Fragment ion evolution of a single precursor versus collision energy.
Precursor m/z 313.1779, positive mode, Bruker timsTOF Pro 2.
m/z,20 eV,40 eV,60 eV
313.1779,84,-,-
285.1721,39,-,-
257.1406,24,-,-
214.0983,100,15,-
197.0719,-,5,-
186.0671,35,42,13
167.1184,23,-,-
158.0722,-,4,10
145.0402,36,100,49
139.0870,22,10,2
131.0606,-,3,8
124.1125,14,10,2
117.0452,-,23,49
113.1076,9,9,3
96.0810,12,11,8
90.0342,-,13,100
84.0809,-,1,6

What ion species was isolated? [M+H]+. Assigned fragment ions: 167.1184 C9H15N2O+; 139.0870 C7H11N2O+; 124.1125 C8H14N+; 96.0810 C6H10N+; 90.0342 C6H4N+. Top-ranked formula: C16H20N6O. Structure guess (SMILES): O=C(c1ccccc1-n1cnnn1)N1CCC(N2CCCC2)C1.
